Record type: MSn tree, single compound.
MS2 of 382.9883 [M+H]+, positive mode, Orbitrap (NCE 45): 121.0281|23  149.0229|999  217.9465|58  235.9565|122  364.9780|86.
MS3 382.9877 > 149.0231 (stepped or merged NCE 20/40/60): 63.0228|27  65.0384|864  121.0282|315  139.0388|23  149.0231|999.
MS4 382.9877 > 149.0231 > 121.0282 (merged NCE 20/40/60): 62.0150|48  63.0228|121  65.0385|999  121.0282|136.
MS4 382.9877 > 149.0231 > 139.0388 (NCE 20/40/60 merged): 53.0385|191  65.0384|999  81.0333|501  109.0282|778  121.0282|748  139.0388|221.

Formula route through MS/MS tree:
C14H12IN2O3+ -(C6H7IN2)-> C8H5O3+ -(CO)-> C7H5O2+
{"formula": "C14H11IN2O3", "smiles": "Cc1nc(NC(=O)c2ccc3c(c2)OCO3)ccc1I"}
